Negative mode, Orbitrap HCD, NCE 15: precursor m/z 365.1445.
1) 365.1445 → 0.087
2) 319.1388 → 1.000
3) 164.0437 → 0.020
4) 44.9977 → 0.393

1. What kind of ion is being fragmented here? [M+HCOO]-
2. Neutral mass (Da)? 320.1460
3. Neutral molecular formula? C13H19F3N4O2
4. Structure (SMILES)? CC1(C)CC(NC(=O)Nc2cnn(CC(F)(F)F)c2)CCO1
